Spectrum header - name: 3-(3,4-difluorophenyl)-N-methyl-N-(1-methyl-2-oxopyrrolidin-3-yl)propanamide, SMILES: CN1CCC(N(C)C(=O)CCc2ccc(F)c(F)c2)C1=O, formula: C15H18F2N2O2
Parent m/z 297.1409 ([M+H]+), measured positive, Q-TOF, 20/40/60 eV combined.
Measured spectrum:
70.066 ... 32 C4H8N+
101.039 ... 46 C8H5+
101.107 ... 39 C5H13N2+
111.092 ... 27 C6H11N2+
127.036 ... 88 C7H5F2+
129.103 ... 1000 C6H13N2O+
141.052 ... 124 C8H7F2+
297.140 ... 29 C15H19F2N2O2+
CCS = 160.8
